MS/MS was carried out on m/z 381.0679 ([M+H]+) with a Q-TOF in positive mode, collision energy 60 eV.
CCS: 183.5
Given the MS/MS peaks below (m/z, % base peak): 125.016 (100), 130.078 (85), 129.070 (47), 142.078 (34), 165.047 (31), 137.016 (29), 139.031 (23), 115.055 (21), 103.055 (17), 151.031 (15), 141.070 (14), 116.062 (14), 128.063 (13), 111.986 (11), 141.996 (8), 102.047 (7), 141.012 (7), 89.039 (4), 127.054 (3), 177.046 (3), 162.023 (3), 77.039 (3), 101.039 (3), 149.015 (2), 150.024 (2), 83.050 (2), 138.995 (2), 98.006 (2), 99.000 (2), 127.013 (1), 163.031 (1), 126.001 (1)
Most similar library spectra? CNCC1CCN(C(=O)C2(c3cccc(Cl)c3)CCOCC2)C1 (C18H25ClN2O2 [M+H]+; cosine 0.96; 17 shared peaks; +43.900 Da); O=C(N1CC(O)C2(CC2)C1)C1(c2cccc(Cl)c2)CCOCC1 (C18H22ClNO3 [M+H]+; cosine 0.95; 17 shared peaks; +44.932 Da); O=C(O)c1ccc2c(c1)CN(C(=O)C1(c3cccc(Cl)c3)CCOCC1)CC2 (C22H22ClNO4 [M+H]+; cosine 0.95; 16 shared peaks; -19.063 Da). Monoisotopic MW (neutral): 380.0598. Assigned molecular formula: C17H17ClN2O4S. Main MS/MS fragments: 130.078 C10H10+, 129.070 C10H9+, 125.016 C7H6Cl+. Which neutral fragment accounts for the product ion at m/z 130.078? C7H8ClN2O4S. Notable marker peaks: 125.016 = chlorobenzyl. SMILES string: O=C(O)c1csc(CNC(=O)C2(c3cccc(Cl)c3)CCOCC2)n1.
